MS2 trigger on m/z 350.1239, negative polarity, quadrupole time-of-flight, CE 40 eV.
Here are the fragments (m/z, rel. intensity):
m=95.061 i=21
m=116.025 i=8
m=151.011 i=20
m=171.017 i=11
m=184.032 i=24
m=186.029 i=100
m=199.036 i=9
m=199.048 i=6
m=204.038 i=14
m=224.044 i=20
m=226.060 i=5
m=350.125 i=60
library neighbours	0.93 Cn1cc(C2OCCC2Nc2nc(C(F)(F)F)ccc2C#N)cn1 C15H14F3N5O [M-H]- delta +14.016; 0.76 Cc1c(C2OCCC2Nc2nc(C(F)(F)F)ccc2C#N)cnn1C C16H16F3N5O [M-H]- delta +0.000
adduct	[M-H]-
candidate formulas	C16H16F3N5O (+1.4 ppm), C11H23F2NO9 (-8.3 ppm), C14H24ClFN3O2P (+9.4 ppm); 66 CHNOPSFCl formulas within 10 ppm
formula	C16H16F3N5O
smiles	Cc1nn(C)cc1C1OCCC1Nc1nc(C(F)(F)F)ccc1C#N
